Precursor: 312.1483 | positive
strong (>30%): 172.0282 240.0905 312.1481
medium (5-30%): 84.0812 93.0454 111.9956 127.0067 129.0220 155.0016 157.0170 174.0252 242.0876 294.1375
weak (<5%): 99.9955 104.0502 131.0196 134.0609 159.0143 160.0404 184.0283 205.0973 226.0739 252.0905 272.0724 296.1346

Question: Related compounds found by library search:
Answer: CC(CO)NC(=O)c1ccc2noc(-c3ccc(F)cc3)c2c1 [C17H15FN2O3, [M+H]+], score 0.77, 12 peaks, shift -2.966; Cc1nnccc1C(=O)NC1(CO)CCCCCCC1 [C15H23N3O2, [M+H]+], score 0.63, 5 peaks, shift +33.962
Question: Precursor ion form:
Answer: [M+H]+
Question: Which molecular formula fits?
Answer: C15H22ClN3O2
Question: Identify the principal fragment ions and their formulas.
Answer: 240.0905 C11H15ClN3O+, 172.0282 C6H7ClN3O+, 155.0016 C6H4ClN2O+, 129.0220 C5H6ClN2+, 127.0067 C5H4ClN2+
Question: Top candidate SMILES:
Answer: c1nc(NC(CC)CO)c(Cl)cc1C(=O)NC1CCCC1
Question: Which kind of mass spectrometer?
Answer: Bruker timsTOF Pro 2
Question: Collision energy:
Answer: stepped 20/40/60 eV
Question: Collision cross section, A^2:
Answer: 181.8
